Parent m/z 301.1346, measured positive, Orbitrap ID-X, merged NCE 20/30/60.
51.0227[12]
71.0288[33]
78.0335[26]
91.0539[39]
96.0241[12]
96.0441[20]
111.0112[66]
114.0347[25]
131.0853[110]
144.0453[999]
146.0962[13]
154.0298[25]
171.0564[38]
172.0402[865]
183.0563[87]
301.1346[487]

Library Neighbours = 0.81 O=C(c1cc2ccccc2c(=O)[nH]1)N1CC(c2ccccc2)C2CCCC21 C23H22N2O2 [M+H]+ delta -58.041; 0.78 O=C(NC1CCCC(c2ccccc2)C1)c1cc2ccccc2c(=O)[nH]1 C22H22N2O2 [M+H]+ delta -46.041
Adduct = [M+H]+
Formula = C17H17FN2O2
Fragments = 183.0563 C8H8FN2O2+, 171.0564 C7H8FN2O2+, 131.0853 C10H11+, 111.0112 C5H2FNO+, 91.0539 C7H7+
Smiles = C1CC(c2ccccc2)CN1C(=O)c1ncc(OC)cc1F
Name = 3-fluoro-5-methoxy-2-(3-phenylpyrrolidine-1-carbonyl)pyridine
